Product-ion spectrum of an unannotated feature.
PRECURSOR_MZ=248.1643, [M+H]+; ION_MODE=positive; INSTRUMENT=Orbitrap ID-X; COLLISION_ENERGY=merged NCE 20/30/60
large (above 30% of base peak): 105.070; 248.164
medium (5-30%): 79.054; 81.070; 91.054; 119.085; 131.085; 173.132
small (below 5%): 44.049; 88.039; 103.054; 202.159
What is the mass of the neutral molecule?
247.1572
The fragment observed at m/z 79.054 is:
C6H7+
Determine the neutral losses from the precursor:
C2H5NO2 (glycine) to 173.132
Which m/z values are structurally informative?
91.054 = benzyl/tropylium
Which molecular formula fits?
C15H21NO2
Unsaturation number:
6
What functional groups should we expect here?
carboxylic acid, tertiary amine, benzene ring, piperidine
Write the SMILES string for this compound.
Cc1ccc(C2C(C)CCCN2CC(=O)O)cc1
